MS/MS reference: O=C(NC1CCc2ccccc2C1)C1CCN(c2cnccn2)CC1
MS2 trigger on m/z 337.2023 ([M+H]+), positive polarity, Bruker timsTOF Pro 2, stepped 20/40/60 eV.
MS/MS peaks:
30-100%: 337.202 [C20H25N4O+]
5-30%: 91.055 [C7H7+], 108.057 [C5H6N3+], 131.086 [C10H11+], 162.104 [C9H12N3+], 190.098 [C10H12N3O+]
0-5%: 81.045 [C4H5N2+], 82.066 [C5H8N+], 134.072 [C7H8N3+], 172.088 [C10H10N3+]
Collision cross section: 181.4
